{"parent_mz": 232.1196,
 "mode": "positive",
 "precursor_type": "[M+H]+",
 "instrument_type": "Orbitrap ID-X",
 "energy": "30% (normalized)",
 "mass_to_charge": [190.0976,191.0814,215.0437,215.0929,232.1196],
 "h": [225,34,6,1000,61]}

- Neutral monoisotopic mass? 231.1120
- What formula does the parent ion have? C11H14N5O+
- What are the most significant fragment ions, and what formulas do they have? 215.0929 C11H11N4O+
- The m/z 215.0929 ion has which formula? C11H11N4O+
- Which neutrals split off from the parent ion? H3N (ammonia) to 215.0929
- Formula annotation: C11H13N5O
- Rings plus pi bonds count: 8
- How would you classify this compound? Diazanaphthalenes / Benzodiazines
- Which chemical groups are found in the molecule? methoxy; guanidine; benzene ring; pyrimidine
- Which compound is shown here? MPO-IN-28
- Propose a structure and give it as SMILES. c12ccc(OC)cc1nc(N=C(N)N)nc2C
